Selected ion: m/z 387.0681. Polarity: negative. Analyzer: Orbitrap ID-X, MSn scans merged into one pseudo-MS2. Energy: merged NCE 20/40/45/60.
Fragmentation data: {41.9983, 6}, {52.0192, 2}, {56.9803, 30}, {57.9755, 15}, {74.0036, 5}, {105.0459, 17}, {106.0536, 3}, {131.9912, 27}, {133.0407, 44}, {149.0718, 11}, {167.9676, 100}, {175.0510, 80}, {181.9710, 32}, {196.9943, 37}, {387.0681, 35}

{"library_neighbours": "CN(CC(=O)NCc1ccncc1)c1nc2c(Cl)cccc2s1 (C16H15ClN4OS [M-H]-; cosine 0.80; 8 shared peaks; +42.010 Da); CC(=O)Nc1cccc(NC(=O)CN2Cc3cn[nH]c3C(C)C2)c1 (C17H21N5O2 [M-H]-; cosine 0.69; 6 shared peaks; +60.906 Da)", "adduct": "[M-H]-", "formula": "C18H17ClN4O2S", "smiles": "CC(=O)Nc1ccc(NC(=O)CN(C)c2nc3c(Cl)cccc3s2)cc1"}
